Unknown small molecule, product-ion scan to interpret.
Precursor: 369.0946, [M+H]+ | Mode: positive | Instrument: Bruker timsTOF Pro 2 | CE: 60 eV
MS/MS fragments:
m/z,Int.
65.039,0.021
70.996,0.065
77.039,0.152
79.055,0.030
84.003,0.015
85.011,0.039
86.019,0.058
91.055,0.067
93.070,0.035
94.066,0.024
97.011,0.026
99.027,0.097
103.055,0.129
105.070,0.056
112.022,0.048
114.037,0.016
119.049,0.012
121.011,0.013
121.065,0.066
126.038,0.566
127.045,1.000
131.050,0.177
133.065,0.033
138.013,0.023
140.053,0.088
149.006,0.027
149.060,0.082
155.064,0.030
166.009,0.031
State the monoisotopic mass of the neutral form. 368.0864
Formula, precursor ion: C16H21N2O4S2+
Top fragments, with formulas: 131.050 C9H7O+; 127.045 C6H9NS+; 126.038 C6H8NS+
What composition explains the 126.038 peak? C6H8NS+
Identify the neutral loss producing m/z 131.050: C7H14N2O3S2
Class-specific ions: 77.039 = phenyl
So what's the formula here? C16H20N2O4S2
Hydrogen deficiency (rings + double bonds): 8
Can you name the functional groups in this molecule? carboxylic acid, sulfonamide, benzene ring, thiazole
What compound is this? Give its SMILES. c1(C(=O)O)cc(S(=O)(=O)NCCc2sc(C)nc2C)c(C)cc1C
